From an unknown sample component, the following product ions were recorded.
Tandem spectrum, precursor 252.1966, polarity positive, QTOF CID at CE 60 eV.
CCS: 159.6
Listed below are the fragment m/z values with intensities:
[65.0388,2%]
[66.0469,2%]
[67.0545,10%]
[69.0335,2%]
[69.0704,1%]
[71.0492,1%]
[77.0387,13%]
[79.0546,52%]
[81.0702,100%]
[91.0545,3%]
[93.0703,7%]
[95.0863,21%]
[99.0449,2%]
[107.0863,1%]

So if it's [M+H]+, the molecule itself is 252.1966 - 1.0073 = 251.1893 Da.
How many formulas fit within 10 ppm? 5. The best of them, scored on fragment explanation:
C8H25N7S +0.4 ppm, 1%
C15H25NO2 +3.2 ppm, 100%
C8H22FN7O +9.3 ppm, 3%
In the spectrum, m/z 99.0449 is attributed to C5H7O2+ from C15H25NO2, which C8H22FN7O cannot reproduce.
Note: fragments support C15H25NO2 best. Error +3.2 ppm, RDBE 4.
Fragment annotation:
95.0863 C7H11+, loss of C8H15NO2
93.0703 C7H9+, loss of C8H17NO2
81.0702 C6H9+, loss of C9H17NO2
79.0546 C6H7+, loss of C9H19NO2
67.0545 C5H7+, loss of C10H19NO2
Identified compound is N-{1,7,7-trimethylbicyclo[2.2.1]heptan-2-yl}oxolane-3-carboxamide; C15H25NO2; CC1(C)C2CCC1(C)C(NC(=O)C1CCOC1)C2
